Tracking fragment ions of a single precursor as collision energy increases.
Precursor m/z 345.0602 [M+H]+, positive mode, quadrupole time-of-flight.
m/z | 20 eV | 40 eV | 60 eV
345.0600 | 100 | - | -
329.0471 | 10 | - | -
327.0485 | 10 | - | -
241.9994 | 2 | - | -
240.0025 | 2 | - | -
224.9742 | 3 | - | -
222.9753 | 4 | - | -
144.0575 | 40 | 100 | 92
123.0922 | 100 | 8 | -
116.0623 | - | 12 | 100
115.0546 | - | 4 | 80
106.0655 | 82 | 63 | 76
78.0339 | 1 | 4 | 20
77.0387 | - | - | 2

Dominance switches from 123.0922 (C7H11N2+) to 116.0623 (C9H8+) across the collision energy range.
Formula: C17H17BrN2O
Smiles: c1cc(C2CC2C(=O)NC(C)c2ccccn2)ccc1Br
